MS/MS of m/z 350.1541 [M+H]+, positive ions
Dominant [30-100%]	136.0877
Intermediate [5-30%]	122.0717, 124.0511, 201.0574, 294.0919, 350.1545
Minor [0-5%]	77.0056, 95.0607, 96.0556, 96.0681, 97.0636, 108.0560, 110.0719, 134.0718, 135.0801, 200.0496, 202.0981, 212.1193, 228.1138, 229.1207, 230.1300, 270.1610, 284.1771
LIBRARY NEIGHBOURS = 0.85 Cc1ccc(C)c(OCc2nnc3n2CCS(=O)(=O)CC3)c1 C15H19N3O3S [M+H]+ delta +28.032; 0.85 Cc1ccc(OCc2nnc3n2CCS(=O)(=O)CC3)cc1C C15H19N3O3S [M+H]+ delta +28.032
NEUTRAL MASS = 349.1460
FORMULA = C17H23N3O3S
FRAGMENTS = 294.0919 C13H16N3O3S+, 228.1138 C13H14N3O+, 212.1193 C13H14N3+, 136.0877 C7H10N3+, 124.0511 C5H6N3O+, 122.0717 C6H8N3+, 108.0560 C5H6N3+
SMILES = CC(C)(C)c1ccc(OCc2nnc3n2CCS(=O)(=O)CC3)cc1
INSTRUMENT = Bruker timsTOF Pro 2
COLLISION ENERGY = 40 eV
CCS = 189.6
